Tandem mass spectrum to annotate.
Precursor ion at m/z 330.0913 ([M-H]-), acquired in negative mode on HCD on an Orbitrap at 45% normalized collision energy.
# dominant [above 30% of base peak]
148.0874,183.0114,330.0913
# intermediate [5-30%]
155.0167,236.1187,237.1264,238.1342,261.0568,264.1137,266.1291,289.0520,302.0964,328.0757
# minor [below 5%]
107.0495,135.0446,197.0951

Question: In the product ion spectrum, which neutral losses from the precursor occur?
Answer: CO (carbon monoxide) to 302.0964
Question: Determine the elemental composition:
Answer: C16H17N3O3S
Question: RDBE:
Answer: 10
Question: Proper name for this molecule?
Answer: N-[2-(cyclopropylmethyl)pyrimidin-5-yl]-1,3-dihydro-2-benzofuran-5-sulfonamide
Question: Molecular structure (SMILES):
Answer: c1cc(S(=O)(=O)Nc2cnc(CC3CC3)nc2)cc2c1COC2
